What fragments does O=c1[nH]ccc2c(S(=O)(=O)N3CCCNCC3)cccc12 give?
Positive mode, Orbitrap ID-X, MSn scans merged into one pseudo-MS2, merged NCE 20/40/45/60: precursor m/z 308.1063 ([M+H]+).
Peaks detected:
| m/z | rel. int. | ion |
|---|---|---|
| 308.106 | 100 | C14H18N3O3S+ |
| 99.091 | 60 | C5H11N2+ |
| 89.038 | 17 |  |
| 162.055 | 16 |  |
| 70.065 | 14 | C4H8N+ |
| 144.044 | 14 | C9H6NO+ |
| 68.049 | 13 | C4H6N+ |
| 146.060 | 12 | C9H8NO+ |
| 117.033 | 12 |  |
| 58.065 | 10 | C3H8N+ |
| 44.049 | 10 | C2H6N+ |
| 160.039 | 8 |  |
| 63.023 | 7 |  |
| 69.057 | 7 | C4H7N+ |
| 42.034 | 7 | C2H4N+ |
| 85.076 | 6 | C4H9N2+ |
